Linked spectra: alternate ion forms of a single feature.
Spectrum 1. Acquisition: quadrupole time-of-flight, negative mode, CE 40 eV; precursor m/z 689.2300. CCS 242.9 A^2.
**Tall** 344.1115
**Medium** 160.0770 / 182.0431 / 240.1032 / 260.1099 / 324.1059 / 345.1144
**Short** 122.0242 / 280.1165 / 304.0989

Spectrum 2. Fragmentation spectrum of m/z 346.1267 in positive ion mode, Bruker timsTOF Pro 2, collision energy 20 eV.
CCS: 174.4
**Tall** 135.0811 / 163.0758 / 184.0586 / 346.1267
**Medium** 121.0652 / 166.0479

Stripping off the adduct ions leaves 345.1186 from 689.2300 as [2M-H]-; 345.1194 from 346.1267 as [M+H]+.
FORMULA: C16H18F3NO4
FRAGMENTS: from the [M+H]+ precursor, 184.0586 C6H9F3NO2+; 166.0479 C6H7F3NO+; 163.0758 C10H11O2+; 121.0652 C8H9O+
SMILES: COc1cccc(CCC(=O)N2CC(C(=O)O)C(C(F)(F)F)C2)c1
NAME: (3S,4S)-1-[3-(3-methoxyphenyl)propanoyl]-4-(trifluoromethyl)pyrrolidine-3-carboxylic acid
